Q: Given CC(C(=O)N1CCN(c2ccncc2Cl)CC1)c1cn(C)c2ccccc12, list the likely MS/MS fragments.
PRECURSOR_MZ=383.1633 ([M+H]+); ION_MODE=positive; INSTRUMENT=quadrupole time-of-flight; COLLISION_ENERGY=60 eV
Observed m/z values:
|mass|Int.|
|-----|-----|
|115.0546|3|
|117.0702|4|
|127.0185|2|
|141.0221|3|
|143.0733|36|
|155.0374|4|
|157.0890|2|
|158.0968|100|
